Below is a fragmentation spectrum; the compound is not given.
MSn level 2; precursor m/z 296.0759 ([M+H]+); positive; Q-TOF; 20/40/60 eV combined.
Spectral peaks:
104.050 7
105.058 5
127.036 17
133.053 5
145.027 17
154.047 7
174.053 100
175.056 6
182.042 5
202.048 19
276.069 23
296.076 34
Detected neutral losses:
FH (hydrogen fluoride) to 276.069
From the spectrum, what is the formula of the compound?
C12H8F3N5O
Functional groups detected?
amide; nitrile; benzene ring; trifluoromethyl
SMILES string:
N#Cc1nncn1CC(=O)Nc1ccc(C(F)(F)F)cc1
